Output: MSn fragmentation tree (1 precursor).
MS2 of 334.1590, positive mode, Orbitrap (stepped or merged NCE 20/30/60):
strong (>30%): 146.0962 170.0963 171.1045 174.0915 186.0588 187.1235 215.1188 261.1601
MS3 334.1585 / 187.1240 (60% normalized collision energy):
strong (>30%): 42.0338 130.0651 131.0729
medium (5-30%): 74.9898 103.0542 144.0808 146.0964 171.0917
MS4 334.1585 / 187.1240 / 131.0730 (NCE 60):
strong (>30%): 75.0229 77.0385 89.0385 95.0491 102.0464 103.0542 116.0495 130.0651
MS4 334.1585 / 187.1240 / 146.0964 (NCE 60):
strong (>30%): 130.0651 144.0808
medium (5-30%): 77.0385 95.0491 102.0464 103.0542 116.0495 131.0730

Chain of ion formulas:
C17H24N3O2S+, minus C5H9NO2S gives C12H15N2+, minus C3H6N gives C9H9N+
C17H24N3O2S+, minus C5H9NO2S gives C12H15N2+, minus C2H3N gives C10H12N+
ADDUCT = [M+H]+
FORMULA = C17H23N3O2S
SMILES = CCOC(=O)C1=C(C)NC(SC)=NC1c1ccc(N(C)C)cc1
